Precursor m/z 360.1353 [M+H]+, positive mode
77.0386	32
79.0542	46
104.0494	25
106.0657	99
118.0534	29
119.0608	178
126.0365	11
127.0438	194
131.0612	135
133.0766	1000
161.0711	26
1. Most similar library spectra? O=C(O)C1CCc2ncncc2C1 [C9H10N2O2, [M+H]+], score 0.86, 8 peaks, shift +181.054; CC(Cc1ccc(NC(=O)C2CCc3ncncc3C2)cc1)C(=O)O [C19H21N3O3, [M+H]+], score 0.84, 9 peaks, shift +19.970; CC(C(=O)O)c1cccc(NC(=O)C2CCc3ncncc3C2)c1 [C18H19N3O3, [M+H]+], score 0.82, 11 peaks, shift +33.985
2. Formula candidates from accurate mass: C18H18FN3O4 (-0.3 ppm), C11H18FN9O2S (-2.2 ppm), C12H22N7O2PS (-3.6 ppm), C10H23ClFN7O2S (-7.3 ppm), C15H22FN3O4S (-9.7 ppm); 84 CHNOPSFCl formulas within 10 ppm
3. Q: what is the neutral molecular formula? C18H18FN3O4
4. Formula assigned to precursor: C18H19FN3O4+
5. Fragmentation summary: 127.0438 C6H6FNO+; 119.0608 C7H7N2+; 77.0386 C6H5+
6. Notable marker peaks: 77.0386 = phenyl
7. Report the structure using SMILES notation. C1c2cncnc2CCC1C(=O)Nc1ccc(OC(C)C(=O)O)c(F)c1
8. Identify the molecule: 2-[2-fluoro-4-(5,6,7,8-tetrahydroquinazoline-6-amido)phenoxy]propanoic acid
9. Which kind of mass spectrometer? Bruker timsTOF Pro 2
10. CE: 60 eV
11. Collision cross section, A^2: 193.5
